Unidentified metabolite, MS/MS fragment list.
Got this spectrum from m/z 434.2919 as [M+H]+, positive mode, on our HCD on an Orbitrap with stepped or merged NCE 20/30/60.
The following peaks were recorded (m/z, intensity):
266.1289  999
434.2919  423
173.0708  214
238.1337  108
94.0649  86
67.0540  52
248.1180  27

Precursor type [M+H]+; M(neutral) = 434.2919 - 1.0073 = 433.2846 Da.
My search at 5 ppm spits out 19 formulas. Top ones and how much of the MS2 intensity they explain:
C18H37ClFN9 +0.4 ppm, 91%
C26H35N5O +1.1 ppm, 100%
C23H36FN5O2 -1.6 ppm, 24%
Consensus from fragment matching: C26H35N5O (+1.1 ppm error, RDBE 12).
Can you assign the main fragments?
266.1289 C16H16N3O+, loss of C10H20N2
238.1337 C15H16N3+, loss of C11H20N2O
173.0708 C10H9N2O+, loss of C16H27N3
94.0649 C6H8N+, loss of C20H28N4O
67.0540 C5H7+, loss of C21H29N5O
Annotated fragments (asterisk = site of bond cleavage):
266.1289 *C(=O)C1CCCN(c2ccc(-c3ccccc3)nn2)C1
238.1337 *C1CCCN(c2ccc(-c3ccccc3)nn2)C1
94.0649 *N(*)C1CCCCC1
67.0540 *CCCCC*
The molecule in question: 3-[3-(4-CYCLOHEXYLPIPERAZINE-1-CARBONYL)PIPERIDIN-1-YL]-6-PHENYLPYRIDAZINE (C26H35N5O), SMILES O=C(C1CCCN(c2ccc(-c3ccccc3)nn2)C1)N1CCN(C2CCCCC2)CC1.
